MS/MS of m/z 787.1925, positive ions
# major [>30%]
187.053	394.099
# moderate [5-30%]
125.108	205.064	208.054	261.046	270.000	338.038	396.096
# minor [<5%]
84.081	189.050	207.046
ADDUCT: [2M+H]+
NEUTRAL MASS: 393.0929
FORMULA: C16H19N5O3S2
PRECURSOR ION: C32H39N10O6S4+
GROUPS: methoxy; sulfonamide; benzene ring; imidazole
NAME: N-[3-(3-methoxyphenyl)-1,2,4-thiadiazol-5-yl]-1-(2-methylpropyl)-1H-imidazole-4-sulfonamide
SMILES: COc1cccc(-c2nsc(NS(=O)(=O)c3cn(CC(C)C)cn3)n2)c1
INSTRUMENT: Bruker timsTOF Pro 2
COLLISION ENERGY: 60 eV
CCS: 275.2
